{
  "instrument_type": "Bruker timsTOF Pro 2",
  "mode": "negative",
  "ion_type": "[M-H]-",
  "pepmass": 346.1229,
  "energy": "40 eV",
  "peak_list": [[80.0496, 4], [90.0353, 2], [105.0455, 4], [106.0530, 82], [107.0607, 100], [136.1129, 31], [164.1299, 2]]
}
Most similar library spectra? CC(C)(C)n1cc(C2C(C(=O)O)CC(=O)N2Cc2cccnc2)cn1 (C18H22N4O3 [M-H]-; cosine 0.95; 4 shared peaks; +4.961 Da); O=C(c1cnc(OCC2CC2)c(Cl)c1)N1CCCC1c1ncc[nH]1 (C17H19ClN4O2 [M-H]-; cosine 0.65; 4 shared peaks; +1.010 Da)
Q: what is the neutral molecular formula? C17H21N3O3S
Give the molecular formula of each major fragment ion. 107.0607 C6H7N2-, 105.0455 C6H5N2-
What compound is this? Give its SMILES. CC(C)(C)n1cc(C2C(C(=O)O)CC(=O)N2Cc2ccsc2)cn1
